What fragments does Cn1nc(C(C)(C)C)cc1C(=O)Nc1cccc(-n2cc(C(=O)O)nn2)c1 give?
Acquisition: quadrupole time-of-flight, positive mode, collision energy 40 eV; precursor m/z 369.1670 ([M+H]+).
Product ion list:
297.172 3
256.145 2 C15H18N3O+
198.093 3
165.103 100 C9H13N2O+
159.056 6
158.061 3
145.066 7
139.124 4 C8H15N2+
131.062 9 C8H7N2+
130.066 4
122.084 3 C7H10N2+
116.050 3
109.040 6 C5H5N2O+
83.062 8 C4H7N2+
